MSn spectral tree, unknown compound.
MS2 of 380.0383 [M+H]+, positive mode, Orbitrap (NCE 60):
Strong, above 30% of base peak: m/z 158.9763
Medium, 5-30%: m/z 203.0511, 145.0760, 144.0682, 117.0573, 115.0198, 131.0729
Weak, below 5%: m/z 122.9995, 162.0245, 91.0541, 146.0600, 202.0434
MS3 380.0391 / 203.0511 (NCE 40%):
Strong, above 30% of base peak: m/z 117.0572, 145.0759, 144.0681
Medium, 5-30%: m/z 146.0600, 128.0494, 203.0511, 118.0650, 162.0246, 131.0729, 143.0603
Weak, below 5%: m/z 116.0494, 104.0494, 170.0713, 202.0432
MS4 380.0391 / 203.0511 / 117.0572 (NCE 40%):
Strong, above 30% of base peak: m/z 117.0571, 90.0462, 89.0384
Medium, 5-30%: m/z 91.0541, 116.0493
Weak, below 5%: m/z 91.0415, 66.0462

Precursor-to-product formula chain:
C17H16Cl2N3OS+, minus C7H7Cl2O gives C10H9N3S+
Formula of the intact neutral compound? C17H15Cl2N3OS. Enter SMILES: Cn1c(SCc2c(Cl)cccc2Cl)nnc1C(O)c1ccccc1. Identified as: {5-[(2,6-dichlorobenzyl)sulfanyl]-4-methyl-4H-1,2,4-triazol-3-yl}(phenyl)methanol.
